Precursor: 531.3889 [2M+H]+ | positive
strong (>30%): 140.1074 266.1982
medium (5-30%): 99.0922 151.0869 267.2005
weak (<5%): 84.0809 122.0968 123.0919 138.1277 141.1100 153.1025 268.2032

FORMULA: C13H23N5O
GROUPS: amide, secondary amine, piperazine
SMILES: CC(C)CCn1cc(C(=O)N2CCNC(C)C2)nn1
NAME: 3-methyl-1-[1-(3-methylbutyl)-1H-1,2,3-triazole-4-carbonyl]piperazine
INSTRUMENT: Bruker timsTOF Pro 2
COLLISION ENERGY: 20/40/60 eV combined
CCS: 256.1
